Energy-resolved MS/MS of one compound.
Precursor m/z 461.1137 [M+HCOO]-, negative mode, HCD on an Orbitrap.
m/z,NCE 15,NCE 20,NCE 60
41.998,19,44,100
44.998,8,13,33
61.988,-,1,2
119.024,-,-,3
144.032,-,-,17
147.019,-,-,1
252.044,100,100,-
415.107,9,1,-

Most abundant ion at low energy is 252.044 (C10H10N3O3S-); at high energy it is 41.998 (CNO-).
Q: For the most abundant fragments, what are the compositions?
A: 252.044 C10H10N3O3S-, 41.998 CNO-
Q: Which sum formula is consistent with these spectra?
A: C19H20N4O5S
Q: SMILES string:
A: o1c(C(=O)NCc2ccccc2OC)nnc1-c1ccc(S(=O)(=O)N(C)C)cc1
Q: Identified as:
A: 5-[4-(DIMETHYLSULFAMOYL)PHENYL]-N-[(2-METHOXYPHENYL)METHYL]-1,3,4-OXADIAZOLE-2-CARBOXAMIDE
